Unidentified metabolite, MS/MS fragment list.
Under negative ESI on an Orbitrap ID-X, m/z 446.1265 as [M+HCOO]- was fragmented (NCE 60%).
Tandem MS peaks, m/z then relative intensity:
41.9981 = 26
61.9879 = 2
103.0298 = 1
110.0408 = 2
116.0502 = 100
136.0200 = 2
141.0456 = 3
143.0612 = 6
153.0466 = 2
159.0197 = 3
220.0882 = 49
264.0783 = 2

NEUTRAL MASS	401.1288
PRECURSOR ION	C23H17FN5O4-
DIAGNOSTIC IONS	41.9981 = cyanate
FORMULA	C22H16FN5O2
RDBE	17
GROUPS	amide, benzene ring, pyridine, pyrazole, aryl fluoride
SMILES	NC(=O)c1cc(NC(=O)c2cn(-c3ccccc3)nc2-c2ccncc2)ccc1F
